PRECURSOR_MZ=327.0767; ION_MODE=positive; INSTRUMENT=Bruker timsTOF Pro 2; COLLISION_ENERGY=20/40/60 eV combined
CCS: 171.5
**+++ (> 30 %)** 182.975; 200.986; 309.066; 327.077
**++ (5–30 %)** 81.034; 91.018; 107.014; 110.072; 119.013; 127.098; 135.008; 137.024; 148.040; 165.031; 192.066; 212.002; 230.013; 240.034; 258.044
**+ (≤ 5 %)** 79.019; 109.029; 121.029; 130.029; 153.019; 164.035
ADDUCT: [M+H]+
FORMULA: C12H14N4O5S
SMILES: O=C(O)c1cc(S(=O)(=O)NCCCn2cncn2)ccc1O
